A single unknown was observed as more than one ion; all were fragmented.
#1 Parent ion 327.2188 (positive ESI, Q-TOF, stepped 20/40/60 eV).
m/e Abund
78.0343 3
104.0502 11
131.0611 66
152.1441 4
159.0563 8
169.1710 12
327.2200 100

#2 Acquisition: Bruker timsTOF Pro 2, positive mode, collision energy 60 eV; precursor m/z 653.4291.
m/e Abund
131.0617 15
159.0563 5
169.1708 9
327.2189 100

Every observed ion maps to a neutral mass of 326.2115 from 327.2188 as [M+H]+; 326.2109 from 653.4291 as [2M+H]+.
{"formula": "C19H26N4O", "fragments": "from the [2M+H]+ precursor, 327.2189 C19H27N4O+, 169.1708 C10H21N2+, 159.0563 C9H7N2O+, 131.0617 C8H7N2+", "smiles": "c1ccc2c(CC(=O)N3CCCC(C4CCNCC4)C3)cnn2c1", "name": "1-{[3,4'-bipiperidin]-1-yl}-2-{pyrazolo[1,5-a]pyridin-3-yl}ethan-1-one"}
